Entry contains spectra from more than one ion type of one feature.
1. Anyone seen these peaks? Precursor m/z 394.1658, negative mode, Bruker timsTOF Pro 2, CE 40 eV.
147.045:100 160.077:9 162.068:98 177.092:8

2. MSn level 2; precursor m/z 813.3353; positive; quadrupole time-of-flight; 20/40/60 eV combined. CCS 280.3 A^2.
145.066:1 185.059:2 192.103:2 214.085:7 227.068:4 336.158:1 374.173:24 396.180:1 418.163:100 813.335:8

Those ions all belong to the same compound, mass 395.1731 from 394.1658 as [M-H]-, 395.1730 from 813.3353 as [2M+Na]+.
{"formula": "C23H25NO5", "fragments": "from the [M-H]- precursor, 177.092 C11H13O2-, 162.068 C10H10O2-, 160.077 C10H10NO-, 147.045 C9H7O2-", "smiles": "COc1cc2c(cc1OC)C(CC(=O)O)N(C(=O)c1ccc3c(c1)CCC3)CC2"}
